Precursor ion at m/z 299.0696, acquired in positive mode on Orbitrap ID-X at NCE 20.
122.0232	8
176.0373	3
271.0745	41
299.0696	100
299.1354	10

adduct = [M+H]+
formula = C12H14N2O5S
smiles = O=C(NC1CCCS(=O)(=O)C1)c1ccc(C(=O)O)nc1
